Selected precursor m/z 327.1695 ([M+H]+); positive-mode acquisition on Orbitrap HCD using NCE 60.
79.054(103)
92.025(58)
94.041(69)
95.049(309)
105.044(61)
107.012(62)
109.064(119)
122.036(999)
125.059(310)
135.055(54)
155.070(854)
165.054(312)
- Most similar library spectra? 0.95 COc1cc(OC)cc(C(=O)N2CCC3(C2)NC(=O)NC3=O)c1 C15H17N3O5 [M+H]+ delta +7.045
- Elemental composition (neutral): C19H22N2O3
- Interpreted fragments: 165.054 C9H9O3+, 125.059 C7H9O2+, 122.036 C7H6O2+, 109.064 C7H9O+, 95.049 C6H7O+, 94.041 C6H6O+, 92.025 C6H4O+, 79.054 C6H7+
- What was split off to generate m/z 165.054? C10H14N2
- Connectivity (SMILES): COc1cc(OC)cc(C(=O)N2CCC(Nc3ccccc3)C2)c1
